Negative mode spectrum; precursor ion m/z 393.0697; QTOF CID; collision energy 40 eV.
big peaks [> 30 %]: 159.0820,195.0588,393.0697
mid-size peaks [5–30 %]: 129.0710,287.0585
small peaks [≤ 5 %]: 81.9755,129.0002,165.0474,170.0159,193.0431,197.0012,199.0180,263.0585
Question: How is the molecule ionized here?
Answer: [M-H]-
Question: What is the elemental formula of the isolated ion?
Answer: C18H18ClN2O4S-
Question: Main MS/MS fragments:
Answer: 195.0588 C11H12ClO-; 193.0431 C11H10ClO-; 159.0820 C11H11O-; 129.0710 C10H9-
Question: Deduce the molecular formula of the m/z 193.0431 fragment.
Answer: C11H10ClO-
Question: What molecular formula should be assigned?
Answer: C18H19ClN2O4S
Question: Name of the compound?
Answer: ethyl 2-[4-(4-chlorophenyl)oxane-4-amido]-1,3-thiazole-4-carboxylate
Question: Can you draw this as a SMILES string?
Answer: C1COCCC1(C(=O)Nc1nc(C(=O)OCC)cs1)c1ccc(Cl)cc1
